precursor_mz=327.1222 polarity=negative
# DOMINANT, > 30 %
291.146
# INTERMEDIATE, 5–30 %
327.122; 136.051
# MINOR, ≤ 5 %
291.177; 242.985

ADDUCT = [M+Cl]-
FORMULA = C14H20N4O3
NEUTRAL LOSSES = ClH (hydrogen chloride) to 291.146
SMILES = CC1(C)CC(NC(=O)Nc2ccc(C(N)=O)nc2)CCO1
INSTRUMENT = Orbitrap ID-X
COLLISION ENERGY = 15% (normalized)
